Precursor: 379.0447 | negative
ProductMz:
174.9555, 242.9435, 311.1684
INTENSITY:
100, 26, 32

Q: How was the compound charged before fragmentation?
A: [M+Cl]-
Q: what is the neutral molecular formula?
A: C13H14F2N4O3S
Q: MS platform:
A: Orbitrap ID-X
Q: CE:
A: NCE 20%
